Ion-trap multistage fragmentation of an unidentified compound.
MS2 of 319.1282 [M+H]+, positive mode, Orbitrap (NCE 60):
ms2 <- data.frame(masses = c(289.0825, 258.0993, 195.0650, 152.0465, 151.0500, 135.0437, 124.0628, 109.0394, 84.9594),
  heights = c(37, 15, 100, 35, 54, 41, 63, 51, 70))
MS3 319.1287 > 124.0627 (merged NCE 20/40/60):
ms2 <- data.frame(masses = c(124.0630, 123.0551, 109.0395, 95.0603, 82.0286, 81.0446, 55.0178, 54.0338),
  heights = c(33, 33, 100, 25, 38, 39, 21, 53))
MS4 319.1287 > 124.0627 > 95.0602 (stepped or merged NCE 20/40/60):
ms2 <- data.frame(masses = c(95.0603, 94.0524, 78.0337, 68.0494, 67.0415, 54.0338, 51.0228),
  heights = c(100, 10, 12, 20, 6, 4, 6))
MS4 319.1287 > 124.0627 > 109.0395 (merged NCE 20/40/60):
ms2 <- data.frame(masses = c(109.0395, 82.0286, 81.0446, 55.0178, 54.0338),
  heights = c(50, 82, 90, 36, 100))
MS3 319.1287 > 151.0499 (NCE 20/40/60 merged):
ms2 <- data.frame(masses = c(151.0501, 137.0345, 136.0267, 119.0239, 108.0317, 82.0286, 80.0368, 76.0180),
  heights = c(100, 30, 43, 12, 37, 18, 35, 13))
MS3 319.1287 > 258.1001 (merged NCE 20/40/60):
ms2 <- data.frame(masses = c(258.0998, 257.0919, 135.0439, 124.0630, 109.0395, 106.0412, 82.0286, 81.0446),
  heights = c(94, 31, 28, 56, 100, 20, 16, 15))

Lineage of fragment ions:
C16H19N2O5+ -(C10H11O4)-> C6H8N2O+ -(CHO)-> C5H7N2+
C16H19N2O5+ -(C10H11O4)-> C6H8N2O+ -(CH3)-> C5H5N2O+
C16H19N2O5+ -(C9H12O3)-> C7H7N2O2+
C16H19N2O5+ -(C2H5O2)-> C14H14N2O3+
1. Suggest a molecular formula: C16H18N2O5
2. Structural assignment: COc1ccc(NC(=O)c2cc(OC)c(OC)c(OC)c2)cn1
